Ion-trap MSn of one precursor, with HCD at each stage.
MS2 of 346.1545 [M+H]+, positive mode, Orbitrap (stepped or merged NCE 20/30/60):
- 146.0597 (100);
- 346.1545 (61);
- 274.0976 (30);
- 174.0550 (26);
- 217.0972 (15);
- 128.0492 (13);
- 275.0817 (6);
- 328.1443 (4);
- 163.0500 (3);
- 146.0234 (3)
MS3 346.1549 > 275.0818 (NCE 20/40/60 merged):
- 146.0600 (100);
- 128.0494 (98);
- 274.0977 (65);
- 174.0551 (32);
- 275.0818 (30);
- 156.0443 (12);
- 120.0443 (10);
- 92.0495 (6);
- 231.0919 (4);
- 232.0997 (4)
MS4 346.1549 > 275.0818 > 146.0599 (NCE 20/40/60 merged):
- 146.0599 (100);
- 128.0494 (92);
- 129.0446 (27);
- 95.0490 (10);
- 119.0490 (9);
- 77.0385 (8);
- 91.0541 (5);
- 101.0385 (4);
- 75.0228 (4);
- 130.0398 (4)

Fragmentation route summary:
C21H20N3O2+ -(C4H9N)-> C17H11N2O2+ -(C8H3NO)-> C9H8NO+
formula: C21H19N3O2
smiles: CCC1COC(c2ccccc2NC(=O)c2ccc3ccccc3n2)=N1
